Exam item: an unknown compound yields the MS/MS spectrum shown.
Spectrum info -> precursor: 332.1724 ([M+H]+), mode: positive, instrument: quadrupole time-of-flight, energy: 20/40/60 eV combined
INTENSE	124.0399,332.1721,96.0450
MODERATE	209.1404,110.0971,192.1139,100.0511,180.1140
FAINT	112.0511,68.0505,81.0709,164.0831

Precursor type [M+H]+; M(neutral) = 332.1724 - 1.0073 = 331.1651 Da.
35 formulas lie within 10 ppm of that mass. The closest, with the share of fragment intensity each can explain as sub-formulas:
C13H22FN5O4 -1.4 ppm, 100%
C16H21N5O3 +2.1 ppm, 100%
C14H26N3O4P -2.9 ppm, 100%
C15H25NO7 +6.1 ppm, 100%
Fragments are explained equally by C16H21N5O3 and C15H25NO7; identified formula C16H21N5O3 (+2.1 ppm, RDBE 9).
Annotated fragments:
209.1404 C10H17N4O+, loss of C6H5NO2
192.1139 C10H14N3O+, loss of C6H8N2O2
180.1140 C9H14N3O+, loss of C7H8N2O2
124.0399 C6H6NO2+, loss of C10H16N4O
112.0511 C4H6N3O+, loss of C12H16N2O2
110.0971 C7H12N+, loss of C9H10N4O3
100.0511 C3H6N3O+, loss of C13H16N2O2
96.0450 C5H6NO+, loss of C11H16N4O2
Substructures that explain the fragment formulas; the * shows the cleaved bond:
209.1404 *N1CCC(C2CC2)C1c1n[nH]c(=O)n1C
192.1139 *CCC(C1CC1)C(*)c1n[nH]c(=O)n1C
180.1140 *CC(C1CC1)C(*)c1n[nH]c(=O)n1C
124.0399 *C(=O)CCc1ccon1
Final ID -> Cn1c(C2C(C3CC3)CCN2C(=O)CCc2ccon2)n[nH]c1=O | C16H21N5O3
